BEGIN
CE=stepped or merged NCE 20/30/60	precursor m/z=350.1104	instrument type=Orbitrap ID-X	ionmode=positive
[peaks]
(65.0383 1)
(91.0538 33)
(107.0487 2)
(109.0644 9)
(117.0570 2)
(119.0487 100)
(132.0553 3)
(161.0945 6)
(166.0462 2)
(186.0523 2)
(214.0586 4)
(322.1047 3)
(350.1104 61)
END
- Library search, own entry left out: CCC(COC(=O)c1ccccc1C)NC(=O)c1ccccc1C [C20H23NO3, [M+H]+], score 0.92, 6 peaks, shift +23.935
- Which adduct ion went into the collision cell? [M+H]+
- Enter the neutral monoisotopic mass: 349.1038
- Anyone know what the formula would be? C17H14F3N3O2
- Which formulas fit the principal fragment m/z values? 214.0586 C9H7F3N3+, 132.0553 C7H6N3+, 119.0487 C8H7O+, 91.0538 C7H7+
- Structure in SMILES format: c1cnccc1C1=NN(C(=O)c2cccc(C)c2)C(O)(C(F)(F)F)C1
